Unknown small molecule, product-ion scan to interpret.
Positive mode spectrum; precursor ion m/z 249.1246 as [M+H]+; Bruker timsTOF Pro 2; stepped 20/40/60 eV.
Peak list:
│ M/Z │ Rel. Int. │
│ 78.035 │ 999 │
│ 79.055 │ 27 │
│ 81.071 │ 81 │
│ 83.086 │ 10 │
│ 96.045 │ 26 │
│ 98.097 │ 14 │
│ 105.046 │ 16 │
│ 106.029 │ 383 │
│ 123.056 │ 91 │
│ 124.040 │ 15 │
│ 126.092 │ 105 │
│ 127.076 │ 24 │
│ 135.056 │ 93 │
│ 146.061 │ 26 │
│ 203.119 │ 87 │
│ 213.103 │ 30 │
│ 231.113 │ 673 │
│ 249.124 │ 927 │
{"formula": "C13H16N2O3", "smiles": "CC1CC(C(=O)O)CCN1C(=O)c1ccccn1"}
